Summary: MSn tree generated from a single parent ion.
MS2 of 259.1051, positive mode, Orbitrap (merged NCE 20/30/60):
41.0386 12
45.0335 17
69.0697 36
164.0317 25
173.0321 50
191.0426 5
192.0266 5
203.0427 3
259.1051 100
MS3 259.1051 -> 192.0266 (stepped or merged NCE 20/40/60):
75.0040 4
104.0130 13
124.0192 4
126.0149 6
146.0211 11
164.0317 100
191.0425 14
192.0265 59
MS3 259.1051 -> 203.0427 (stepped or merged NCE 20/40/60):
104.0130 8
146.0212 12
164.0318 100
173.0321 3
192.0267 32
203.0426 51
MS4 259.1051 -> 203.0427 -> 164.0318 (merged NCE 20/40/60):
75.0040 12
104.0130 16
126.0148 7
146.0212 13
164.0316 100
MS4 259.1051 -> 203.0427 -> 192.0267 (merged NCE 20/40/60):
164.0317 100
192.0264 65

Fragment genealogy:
C12H14F3N2O+ -(C4H8)-> C8H6F3N2O+ -(C2HN)-> C6H5F3NO+
Question: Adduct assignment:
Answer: [M+H]+
Question: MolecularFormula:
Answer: C12H13F3N2O
Question: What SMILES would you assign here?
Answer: CC(C)C1COC(c2ccc(C(F)(F)F)cn2)=N1
